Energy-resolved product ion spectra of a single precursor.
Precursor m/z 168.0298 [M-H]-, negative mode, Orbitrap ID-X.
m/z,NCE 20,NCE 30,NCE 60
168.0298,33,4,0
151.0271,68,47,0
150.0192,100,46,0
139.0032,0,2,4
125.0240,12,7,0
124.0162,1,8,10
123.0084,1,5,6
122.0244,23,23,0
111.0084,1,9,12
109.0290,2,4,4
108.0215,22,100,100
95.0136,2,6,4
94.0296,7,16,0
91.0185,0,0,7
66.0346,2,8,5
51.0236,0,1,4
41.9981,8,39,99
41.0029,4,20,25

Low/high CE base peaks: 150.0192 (C7H4NO3-) / 108.0215 (C6H4O2-).
FRAGMENTS: 151.0271 C7H5NO3-, 150.0192 C7H4NO3-, 122.0244 C6H4NO2-, 108.0215 C6H4O2-, 41.9981 CNO-
FORMULA: C7H7NO4
NAME: Didox
SMILES: O=C(NO)c1ccc(O)c(O)c1
